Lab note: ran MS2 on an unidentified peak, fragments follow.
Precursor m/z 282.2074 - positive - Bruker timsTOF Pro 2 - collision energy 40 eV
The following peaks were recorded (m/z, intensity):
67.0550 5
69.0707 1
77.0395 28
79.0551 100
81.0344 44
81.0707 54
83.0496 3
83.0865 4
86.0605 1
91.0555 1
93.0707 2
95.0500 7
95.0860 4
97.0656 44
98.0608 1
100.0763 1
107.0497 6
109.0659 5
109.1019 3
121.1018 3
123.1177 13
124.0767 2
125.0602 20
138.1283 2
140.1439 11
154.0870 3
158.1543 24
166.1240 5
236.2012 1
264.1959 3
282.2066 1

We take [M+H]+, so the intact neutral weighs 282.2074 - 1.0073 = 281.2001 Da.
Exam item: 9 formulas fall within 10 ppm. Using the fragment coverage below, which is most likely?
C9H27N7OS +1.2 ppm, 18%
C16H27NO3 +3.7 ppm, 100%
C14H24FN5 -5.2 ppm, 64%
C9H24FN7O2 +9.1 ppm, 21%
C11H25F2N5O -9.2 ppm, 18%
For C16H27NO3, m/z 97.0656 corresponds to C6H9O+; C14H24FN5 offers no such fragment.
Most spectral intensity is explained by C16H27NO3; it sits at +3.7 ppm with RDBE 4.
Here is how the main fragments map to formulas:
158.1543 C9H20NO+, loss of C7H8O2
125.0602 C7H9O2+, loss of C9H19NO
97.0656 C6H9O+, loss of C10H19NO2
81.0707 C6H9+, loss of C10H19NO3
81.0344 C5H5O+, loss of C11H23NO2
79.0551 C6H7+, loss of C10H21NO3
77.0395 C6H5+, loss of C10H23NO3
Candidate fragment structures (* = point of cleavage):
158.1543 *NCC(CO)C1CCCCC1
125.0602 *C(=O)C1CC2CCC1O2
97.0656 *C1CC2CCC1O2
81.0707 *C1CCCCC1
Pretty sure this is rac-(1R,2S,4S)-N-(2-cyclohexyl-3-hydroxypropyl)-7-oxabicyclo[2.2.1]heptane-2-carboxamide, C16H27NO3, SMILES O=C(NCC(CO)C1CCCCC1)C1CC2CCC1O2.
